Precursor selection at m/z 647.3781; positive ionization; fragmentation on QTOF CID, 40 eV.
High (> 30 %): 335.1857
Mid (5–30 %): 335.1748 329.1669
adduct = [2M+Na]+
neutral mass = 312.1950
formula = C18H24N4O
rdbe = 9
